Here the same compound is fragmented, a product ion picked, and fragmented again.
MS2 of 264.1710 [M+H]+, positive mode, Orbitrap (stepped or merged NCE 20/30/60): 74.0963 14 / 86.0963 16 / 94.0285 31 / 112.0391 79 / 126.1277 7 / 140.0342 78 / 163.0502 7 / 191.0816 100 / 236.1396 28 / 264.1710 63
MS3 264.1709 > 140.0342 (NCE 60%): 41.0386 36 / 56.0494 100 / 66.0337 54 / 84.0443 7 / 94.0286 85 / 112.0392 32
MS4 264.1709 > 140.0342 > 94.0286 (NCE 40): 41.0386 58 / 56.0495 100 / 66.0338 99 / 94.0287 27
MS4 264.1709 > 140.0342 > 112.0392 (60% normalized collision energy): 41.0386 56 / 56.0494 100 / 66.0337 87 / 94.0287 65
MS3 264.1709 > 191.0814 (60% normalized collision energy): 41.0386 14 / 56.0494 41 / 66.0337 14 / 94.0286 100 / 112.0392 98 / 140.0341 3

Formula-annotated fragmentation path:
C14H22N3O2+ -(C4H11N)-> C10H11N2O2+
{"formula": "C14H21N3O2", "smiles": "CCN(CC)C1CCN(C(=O)c2cccc(=O)[nH]2)C1"}
